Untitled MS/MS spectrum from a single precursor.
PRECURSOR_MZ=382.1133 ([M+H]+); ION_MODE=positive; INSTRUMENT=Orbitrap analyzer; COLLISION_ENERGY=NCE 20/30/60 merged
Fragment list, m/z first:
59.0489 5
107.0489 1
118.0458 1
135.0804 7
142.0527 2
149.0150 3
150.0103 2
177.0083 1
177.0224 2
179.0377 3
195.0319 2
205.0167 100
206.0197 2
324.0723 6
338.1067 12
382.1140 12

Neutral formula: C19H17BClN3O3
In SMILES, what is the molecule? CC1(C)OB(O)c2cc(NC(=O)c3ccc(-n4cccn4)cc3Cl)ccc21
